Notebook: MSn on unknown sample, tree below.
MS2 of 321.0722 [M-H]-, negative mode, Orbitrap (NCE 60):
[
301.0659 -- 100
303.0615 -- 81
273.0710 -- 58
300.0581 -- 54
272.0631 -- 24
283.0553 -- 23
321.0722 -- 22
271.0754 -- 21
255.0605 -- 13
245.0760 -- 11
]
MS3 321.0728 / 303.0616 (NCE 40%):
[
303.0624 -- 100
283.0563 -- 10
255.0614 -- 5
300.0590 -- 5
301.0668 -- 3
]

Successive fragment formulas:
C20H11F2O2-, minus H2O gives C20H9F2O-
{"formula": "C20H12F2O2", "smiles": "Oc1c(F)cc2ccccc2c1-c1c(O)c(F)cc2ccccc12", "name": "(S)-3,3'-Difluoro-[1,1'-binaphthalene]-2,2'-diol"}
